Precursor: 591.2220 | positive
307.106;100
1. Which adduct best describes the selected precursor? [2M+Na]+
2. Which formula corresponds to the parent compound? C16H16N2O3
3. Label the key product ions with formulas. 307.106 C16H16N2NaO3+
4. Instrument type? Bruker timsTOF Pro 2
5. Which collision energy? stepped 20/40/60 eV
6. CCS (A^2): 232.2
